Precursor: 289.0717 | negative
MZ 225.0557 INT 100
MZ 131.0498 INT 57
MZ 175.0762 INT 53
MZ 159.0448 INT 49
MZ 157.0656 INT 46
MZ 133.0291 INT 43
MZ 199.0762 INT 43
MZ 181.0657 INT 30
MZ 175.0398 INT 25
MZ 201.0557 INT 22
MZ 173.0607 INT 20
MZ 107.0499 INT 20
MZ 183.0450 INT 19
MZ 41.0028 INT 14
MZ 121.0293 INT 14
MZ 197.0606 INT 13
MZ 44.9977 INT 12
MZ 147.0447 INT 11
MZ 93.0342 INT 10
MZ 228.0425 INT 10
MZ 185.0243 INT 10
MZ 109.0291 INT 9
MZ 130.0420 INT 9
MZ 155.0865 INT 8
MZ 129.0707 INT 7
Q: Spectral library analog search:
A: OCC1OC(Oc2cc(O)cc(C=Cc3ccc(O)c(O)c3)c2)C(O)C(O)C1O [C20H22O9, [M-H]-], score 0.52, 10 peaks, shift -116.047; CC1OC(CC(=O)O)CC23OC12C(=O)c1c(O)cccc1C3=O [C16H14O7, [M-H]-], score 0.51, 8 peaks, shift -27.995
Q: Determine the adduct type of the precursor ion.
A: [M+HCOO]-
Q: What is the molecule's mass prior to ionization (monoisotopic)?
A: 244.0736
Q: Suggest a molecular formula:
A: C14H12O4
Q: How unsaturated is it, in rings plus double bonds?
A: 9
Q: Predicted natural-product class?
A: Shikimates and Phenylpropanoids / Stilbenoids
Q: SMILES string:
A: Oc1cc(O)cc(C=Cc2c(O)cccc2O)c1
Q: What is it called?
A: Gnetol
Q: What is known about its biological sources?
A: Gnetum ula, Gnetum montanum, Gnetum klossii, Gnetum hainanense and 4 more
Q: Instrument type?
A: Orbitrap ID-X
Q: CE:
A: NCE 60%
